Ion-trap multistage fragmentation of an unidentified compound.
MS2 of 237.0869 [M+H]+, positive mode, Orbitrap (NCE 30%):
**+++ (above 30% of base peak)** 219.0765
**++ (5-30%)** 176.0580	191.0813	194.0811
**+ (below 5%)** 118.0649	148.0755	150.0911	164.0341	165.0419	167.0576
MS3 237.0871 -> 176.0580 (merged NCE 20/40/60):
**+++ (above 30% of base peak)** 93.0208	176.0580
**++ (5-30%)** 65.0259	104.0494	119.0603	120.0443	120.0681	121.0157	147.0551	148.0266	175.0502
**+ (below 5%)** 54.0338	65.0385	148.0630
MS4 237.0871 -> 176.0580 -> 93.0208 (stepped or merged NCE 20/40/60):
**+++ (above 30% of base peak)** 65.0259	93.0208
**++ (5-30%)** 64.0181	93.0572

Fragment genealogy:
C11H13N2O4+ -(C2H5O2)-> C9H8N2O2+
Which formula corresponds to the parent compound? C11H12N2O4. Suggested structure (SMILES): N1CCN(c2cc(C(=O)O)ccc2OC)C1=O.
